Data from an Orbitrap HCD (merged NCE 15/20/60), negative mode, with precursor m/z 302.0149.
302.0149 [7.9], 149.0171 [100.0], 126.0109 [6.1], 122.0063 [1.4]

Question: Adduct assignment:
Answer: [M-H]-
Question: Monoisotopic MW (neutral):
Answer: 303.0233
Question: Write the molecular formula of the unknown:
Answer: C14H10ClN3OS
Question: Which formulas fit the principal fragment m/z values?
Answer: 126.0109 C6H5ClN-
Question: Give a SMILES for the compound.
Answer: O=C(Nc1nc2ccccc2s1)Nc1ccccc1Cl
